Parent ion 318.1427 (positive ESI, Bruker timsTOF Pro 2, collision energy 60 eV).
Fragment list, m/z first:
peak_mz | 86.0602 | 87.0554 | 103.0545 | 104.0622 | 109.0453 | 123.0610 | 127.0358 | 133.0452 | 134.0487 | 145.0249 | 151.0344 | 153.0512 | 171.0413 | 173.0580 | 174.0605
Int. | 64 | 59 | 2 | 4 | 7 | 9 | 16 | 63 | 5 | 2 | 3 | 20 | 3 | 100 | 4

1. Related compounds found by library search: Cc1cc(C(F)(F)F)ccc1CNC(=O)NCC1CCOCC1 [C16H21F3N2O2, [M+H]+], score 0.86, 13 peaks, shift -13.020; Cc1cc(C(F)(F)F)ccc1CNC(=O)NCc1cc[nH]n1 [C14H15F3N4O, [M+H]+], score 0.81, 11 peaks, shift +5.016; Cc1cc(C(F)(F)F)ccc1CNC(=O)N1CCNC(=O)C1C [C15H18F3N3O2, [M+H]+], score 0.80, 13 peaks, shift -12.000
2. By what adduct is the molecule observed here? [M+H]+
3. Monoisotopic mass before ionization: 317.1351
4. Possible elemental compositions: C14H18F3N3O2 (+1.0 ppm), C11H25ClFN3O2S (+4.5 ppm), C7H15F4N9O (+5.8 ppm), C16H25ClFNS (-8.2 ppm), C13H24N3O2PS (+8.6 ppm); 39 CHNOPSFCl formulas within 10 ppm
5. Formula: C14H18F3N3O2
6. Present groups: amide, urea, benzene ring, trifluoromethyl
7. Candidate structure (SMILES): CC(=O)NCCNC(=O)NCc1ccc(C(F)(F)F)cc1C
8. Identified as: N-{2-[({[2-methyl-4-(trifluoromethyl)phenyl]methyl}carbamoyl)amino]ethyl}acetamide
